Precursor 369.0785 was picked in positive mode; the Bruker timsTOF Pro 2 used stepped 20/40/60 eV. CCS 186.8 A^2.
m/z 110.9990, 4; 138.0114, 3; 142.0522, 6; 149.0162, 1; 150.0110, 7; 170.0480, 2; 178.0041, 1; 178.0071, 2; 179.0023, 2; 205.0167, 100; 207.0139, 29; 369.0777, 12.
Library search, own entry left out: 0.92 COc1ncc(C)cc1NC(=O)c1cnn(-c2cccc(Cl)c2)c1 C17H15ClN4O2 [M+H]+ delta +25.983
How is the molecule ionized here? [M+H]+
Give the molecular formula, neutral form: C15H17ClN4O3S
Proposed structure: CS(=O)(=O)NC1CCN(C(=O)c2cnn(-c3ccc(Cl)cc3)c2)C1
